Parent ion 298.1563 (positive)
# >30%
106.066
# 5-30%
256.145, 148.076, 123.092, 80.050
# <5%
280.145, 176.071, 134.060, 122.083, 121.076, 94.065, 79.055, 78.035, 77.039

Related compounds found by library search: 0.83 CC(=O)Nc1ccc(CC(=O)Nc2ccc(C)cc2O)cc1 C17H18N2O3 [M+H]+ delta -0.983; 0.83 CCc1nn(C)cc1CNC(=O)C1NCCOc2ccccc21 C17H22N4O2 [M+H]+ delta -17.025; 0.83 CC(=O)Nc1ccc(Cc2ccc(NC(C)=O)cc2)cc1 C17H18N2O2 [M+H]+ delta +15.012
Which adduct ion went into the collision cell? [M+H]+
Neutral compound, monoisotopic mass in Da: 297.1477
Formula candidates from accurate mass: C14H20FN3O3 (+0.5 ppm), C17H19N3O2 (+4.4 ppm), C12H17F2N7 (-7.8 ppm); 22 CHNOPSFCl formulas within 10 ppm
What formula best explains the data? C17H19N3O2
Which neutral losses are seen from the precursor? C2H2O (ketene) to 256.145
Diagnostic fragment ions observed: 77.039 = phenyl
SMILES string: CC(=O)Nc1ccc(CC(=O)NC(C)c2ccncc2)cc1
Identify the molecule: 2-(4-acetamidophenyl)-N-[1-(pyridin-4-yl)ethyl]acetamide
Which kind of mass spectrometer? Bruker timsTOF Pro 2
Energy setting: 40 eV
